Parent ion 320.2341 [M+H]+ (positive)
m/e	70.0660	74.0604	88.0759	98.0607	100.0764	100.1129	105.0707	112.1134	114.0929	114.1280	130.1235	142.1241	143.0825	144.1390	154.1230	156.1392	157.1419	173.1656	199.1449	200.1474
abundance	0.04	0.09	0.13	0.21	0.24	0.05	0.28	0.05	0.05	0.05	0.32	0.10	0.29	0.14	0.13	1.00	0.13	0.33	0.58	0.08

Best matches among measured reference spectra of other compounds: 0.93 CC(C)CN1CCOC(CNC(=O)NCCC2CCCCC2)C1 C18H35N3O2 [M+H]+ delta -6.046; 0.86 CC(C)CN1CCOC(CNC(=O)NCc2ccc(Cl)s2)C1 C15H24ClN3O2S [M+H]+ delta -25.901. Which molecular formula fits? C18H29N3O2. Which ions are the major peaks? 199.1449 C10H19N2O2+; 173.1656 C9H21N2O+; 156.1392 C9H18NO+; 143.0825 C6H11N2O2+; 130.1235 C7H16NO+; 105.0707 C8H9+; 100.0764 C5H10NO+; 98.0607 C5H8NO+. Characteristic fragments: 100.0764 = methylene-morpholinium. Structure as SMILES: CC(C)CN1CCOC(CNC(=O)NCCc2ccccc2)C1. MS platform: Bruker timsTOF Pro 2. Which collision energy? 40 eV. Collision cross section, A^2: 177.0.
